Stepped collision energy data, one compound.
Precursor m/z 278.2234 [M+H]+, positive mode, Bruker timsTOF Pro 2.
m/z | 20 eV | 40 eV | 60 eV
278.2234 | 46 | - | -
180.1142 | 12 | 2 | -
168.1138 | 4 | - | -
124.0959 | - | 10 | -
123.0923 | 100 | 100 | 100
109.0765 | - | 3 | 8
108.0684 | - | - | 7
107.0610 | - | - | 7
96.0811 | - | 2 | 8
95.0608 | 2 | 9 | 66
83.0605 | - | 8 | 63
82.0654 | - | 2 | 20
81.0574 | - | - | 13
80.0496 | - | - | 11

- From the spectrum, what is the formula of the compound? C16H27N3O
- What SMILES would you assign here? CC(C)C1N(C(=O)C(C)(C)c2cnn(C)c2)CC1(C)C
- Identify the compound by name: 1-[3,3-dimethyl-2-(propan-2-yl)azetidin-1-yl]-2-methyl-2-(1-methyl-1H-pyrazol-4-yl)propan-1-one
